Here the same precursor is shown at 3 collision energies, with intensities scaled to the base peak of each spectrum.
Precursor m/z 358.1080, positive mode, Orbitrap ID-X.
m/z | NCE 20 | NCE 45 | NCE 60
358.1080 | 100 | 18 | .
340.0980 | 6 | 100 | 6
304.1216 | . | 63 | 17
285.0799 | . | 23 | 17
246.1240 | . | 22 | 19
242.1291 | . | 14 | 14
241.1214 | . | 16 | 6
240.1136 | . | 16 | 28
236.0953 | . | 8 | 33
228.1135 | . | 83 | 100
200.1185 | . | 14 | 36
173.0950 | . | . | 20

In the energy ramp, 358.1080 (C16H22Cl2N3O2+) starts as the base peak and 228.1135 (C13H14N3O+) ends as it.
Question: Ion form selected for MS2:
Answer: [M+H]+
Question: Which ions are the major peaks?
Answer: 340.0980 C16H20Cl2N3O+, 304.1216 C16H19ClN3O+, 246.1240 C13H16N3O2+, 242.1291 C14H16N3O+, 240.1136 C14H14N3O+, 236.0953 C12H15ClN3+, 228.1135 C13H14N3O+, 200.1185 C12H14N3+
Question: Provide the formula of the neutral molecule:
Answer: C16H21Cl2N3O2
Question: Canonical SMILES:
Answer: Cn1c(CCCC(=O)O)nc2cc(N(CCCl)CCCl)ccc21
Question: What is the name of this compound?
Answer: Bendamustine
